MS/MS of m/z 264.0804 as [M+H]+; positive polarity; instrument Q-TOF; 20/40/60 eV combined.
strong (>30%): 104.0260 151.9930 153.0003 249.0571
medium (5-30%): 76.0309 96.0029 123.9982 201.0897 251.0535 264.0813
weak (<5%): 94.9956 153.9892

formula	C12H13N3O2S
smiles	Cc1n[nH]cc1NC(=O)c1ccc(S(C)=O)cc1
